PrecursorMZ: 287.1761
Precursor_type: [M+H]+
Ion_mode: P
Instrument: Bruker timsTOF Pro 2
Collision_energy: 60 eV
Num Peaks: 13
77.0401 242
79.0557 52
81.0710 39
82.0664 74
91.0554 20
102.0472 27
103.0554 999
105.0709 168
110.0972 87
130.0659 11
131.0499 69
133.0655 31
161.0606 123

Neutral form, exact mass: 286.1681. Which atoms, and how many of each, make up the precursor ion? C17H23N2O2+. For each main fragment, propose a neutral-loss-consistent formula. 161.0606 C10H9O2+, 131.0499 C9H7O+, 110.0972 C7H12N+, 105.0709 C8H9+, 103.0554 C8H7+, 82.0664 C5H8N+, 79.0557 C6H7+, 77.0401 C6H5+. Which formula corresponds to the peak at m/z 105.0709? C8H9+. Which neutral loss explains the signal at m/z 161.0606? C7H14N2. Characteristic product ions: 77.0401 = phenyl. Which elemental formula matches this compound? C17H22N2O2. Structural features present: amide, secondary amine, benzene ring, pyrrolidine. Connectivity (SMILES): O=C(NC12CCCC1NCC2)c1cccc2c1CCOC2.
